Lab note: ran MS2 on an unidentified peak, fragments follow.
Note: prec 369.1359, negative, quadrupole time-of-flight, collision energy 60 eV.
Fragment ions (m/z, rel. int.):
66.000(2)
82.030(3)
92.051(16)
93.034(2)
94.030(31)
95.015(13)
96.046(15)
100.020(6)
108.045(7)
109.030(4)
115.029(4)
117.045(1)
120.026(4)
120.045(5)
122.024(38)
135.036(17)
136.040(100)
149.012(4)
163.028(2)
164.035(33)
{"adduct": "[M-H]-", "formula": "C19H19FN4O3", "smiles": "Cc1cc(O)cc(=O)n1CC(=O)N1CCN(c2ccc(C#N)cc2F)CC1"}
